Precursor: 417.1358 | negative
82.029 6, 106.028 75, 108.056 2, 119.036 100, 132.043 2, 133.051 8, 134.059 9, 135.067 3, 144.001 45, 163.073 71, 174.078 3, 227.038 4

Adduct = [M-H]-
Candidate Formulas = C18H20ClFN8O (-0.4 ppm), C13H17F3N10O3 (-1.5 ppm), C21H21F3N4S (-2.0 ppm), C13H20ClF5N8 (+2.7 ppm); 98 CHNOPSFCl formulas within 5 ppm
Formula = C18H20ClFN8O
Fragments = 82.029 C4H4NO-
Smiles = CCn1nnc2c(N3CCN(CC(=O)Nc4ccc(F)c(Cl)c4)CC3)ncnc21
Instrument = Orbitrap ID-X
Collision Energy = NCE 60
